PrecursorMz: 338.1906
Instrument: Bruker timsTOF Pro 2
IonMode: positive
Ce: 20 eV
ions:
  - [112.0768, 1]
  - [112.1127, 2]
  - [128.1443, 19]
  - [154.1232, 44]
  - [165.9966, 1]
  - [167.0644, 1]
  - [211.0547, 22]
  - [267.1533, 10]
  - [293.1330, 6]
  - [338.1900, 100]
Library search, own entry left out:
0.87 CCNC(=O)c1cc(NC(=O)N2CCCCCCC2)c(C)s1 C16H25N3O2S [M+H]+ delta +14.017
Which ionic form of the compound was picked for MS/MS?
[M+H]+
Assigned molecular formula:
C17H27N3O2S
Give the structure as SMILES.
CCNC(=O)c1cc(NC(=O)N2CCC(C(C)C)CC2)c(C)s1
